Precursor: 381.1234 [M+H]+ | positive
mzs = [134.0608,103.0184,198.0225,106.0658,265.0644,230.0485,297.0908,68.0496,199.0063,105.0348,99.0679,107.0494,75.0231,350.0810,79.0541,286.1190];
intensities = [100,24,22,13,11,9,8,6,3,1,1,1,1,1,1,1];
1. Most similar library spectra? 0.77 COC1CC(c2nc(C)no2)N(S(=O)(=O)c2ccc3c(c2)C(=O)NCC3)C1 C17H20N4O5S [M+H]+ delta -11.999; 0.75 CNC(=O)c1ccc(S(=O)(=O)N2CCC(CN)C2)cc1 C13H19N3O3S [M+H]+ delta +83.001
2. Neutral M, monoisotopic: 380.1154
3. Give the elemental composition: C16H20N4O5S
4. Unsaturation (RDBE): 9
5. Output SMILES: CNC(=O)c1ccc(S(=O)(=O)N2CC(OC)CC2c2nc(C)no2)cc1
6. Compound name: 4-{[(2R,4S)-4-methoxy-2-(3-methyl-1,2,4-oxadiazol-5-yl)pyrrolidin-1-yl]sulfonyl}-N-methylbenzamide
7. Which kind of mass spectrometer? Bruker timsTOF Pro 2
8. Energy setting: 40 eV
9. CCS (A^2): 184.5
